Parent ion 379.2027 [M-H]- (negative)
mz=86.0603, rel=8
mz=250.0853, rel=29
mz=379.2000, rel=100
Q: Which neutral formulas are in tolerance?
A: C23H28N2O3 (0.0 ppm), C18H37ClN2S2 (+3.4 ppm), C21H33O4P (-4.4 ppm), C13H29FN8O2S (-4.9 ppm); 26 CHNOPSFCl formulas within 5 ppm
Q: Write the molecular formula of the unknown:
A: C23H28N2O3
Q: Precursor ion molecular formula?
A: C23H27N2O3-
Q: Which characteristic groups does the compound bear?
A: amide, methoxy, benzene ring, indole
Q: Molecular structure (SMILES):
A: CCCC(=O)NCC(c1ccc(OCC)c(OC)c1)c1c[nH]c2ccccc12
Q: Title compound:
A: N-[2-(4-ethoxy-3-methoxyphenyl)-2-(1H-indol-3-yl)ethyl]butanamide
Q: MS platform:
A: Orbitrap ID-X
Q: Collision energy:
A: NCE 20%
